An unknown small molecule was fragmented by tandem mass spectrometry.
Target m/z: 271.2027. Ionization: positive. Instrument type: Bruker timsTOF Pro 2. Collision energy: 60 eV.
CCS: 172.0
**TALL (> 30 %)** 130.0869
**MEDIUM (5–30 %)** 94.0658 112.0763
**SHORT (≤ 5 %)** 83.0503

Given [M+H]+, one obtains M = 271.2027 - 1.0073 = 270.1954 Da.
Mass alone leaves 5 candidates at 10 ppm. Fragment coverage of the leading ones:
C14H26N2O3 +4.0 ppm, 100%
C12H23FN6 -5.2 ppm, 21%
C14H26F4 -6.1 ppm, 0%
C9H24F2N6O -9.4 ppm, 12%
C7H23FN8O2 +9.7 ppm, 12%
m/z 130.0869 unexplained by C12H23FN6; explained by C14H26N2O3 as C6H12NO2+.
Taking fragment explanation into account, C14H26N2O3 ranks highest (+4.0 ppm; RDBE 3).
Working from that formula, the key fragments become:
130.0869 C6H12NO2+, loss of C8H15NO
112.0763 C6H10NO+, loss of C8H17NO2
94.0658 C6H8N+, loss of C8H19NO3
Assign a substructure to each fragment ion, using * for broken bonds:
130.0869 *C(C)N1CC(O)C(O)C1
94.0658 *NC1CCC(*)CC1
Correct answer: CC1CCC(NC(=O)C(C)N2CC(O)C(O)C2)CC1 with formula C14H26N2O3
